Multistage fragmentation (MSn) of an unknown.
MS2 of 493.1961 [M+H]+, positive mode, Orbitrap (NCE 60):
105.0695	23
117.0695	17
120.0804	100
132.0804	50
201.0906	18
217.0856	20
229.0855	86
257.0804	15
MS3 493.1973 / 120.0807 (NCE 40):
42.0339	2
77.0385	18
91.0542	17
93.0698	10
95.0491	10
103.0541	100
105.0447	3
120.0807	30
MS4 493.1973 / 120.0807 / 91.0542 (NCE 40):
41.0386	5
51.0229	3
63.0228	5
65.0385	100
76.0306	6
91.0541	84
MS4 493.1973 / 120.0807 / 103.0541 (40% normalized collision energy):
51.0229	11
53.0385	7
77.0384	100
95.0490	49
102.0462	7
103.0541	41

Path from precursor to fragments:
C27H29N2O7+, minus C19H19NO7 gives C8H10N+, minus CH3N gives C7H7+
C27H29N2O7+, minus C19H19NO7 gives C8H10N+, minus H3N gives C8H7+
{"formula": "C27H28N2O7", "smiles": "Cc1cc(OCC(=O)NC(Cc2ccccc2)C(=O)NCCC(=O)O)c2c3c(c(=O)oc2c1)CCC3", "name": "EiM07-17368"}
